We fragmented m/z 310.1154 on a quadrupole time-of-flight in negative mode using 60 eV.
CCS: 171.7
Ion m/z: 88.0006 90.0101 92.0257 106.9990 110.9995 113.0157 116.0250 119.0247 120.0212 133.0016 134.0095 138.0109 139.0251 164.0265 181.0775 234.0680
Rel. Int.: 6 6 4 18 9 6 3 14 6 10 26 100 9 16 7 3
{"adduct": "[M-H]-", "fragments": "164.0265 C7H3FN3O-, 138.0109 C5HFN3O-, 134.0095 C4HF3N2-, 133.0016 C4F3N2-, 119.0247 C6H3N2O-, 116.0250 C6H2N3-, 92.0257 C4H2N3-, 90.0101 C4N3-", "formula": "C15H16F3N3O", "rdbe": "8", "smiles": "Cc1ccccc1CC(C)NC(=O)c1nc[nH]c1C(F)(F)F", "name": "N-[1-(2-methylphenyl)propan-2-yl]-5-(trifluoromethyl)-1H-imidazole-4-carboxamide"}
